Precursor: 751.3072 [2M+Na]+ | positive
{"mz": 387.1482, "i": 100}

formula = C22H21FN2O2
fragments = 387.1482 C22H21FN2NaO2+
instrument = Bruker timsTOF Pro 2
collision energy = 60 eV
ccs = 270.8
